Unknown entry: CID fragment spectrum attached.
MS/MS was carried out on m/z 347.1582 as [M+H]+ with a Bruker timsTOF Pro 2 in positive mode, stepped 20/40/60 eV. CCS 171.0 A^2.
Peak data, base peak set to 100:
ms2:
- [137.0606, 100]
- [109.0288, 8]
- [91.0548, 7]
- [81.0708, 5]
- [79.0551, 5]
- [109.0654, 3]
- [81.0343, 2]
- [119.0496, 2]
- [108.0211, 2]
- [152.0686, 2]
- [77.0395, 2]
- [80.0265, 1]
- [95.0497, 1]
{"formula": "C16H21F3N2O3", "smiles": "CCCc1occc1C(=O)N1CC(NC(C)=O)CCC1C(F)(F)F"}
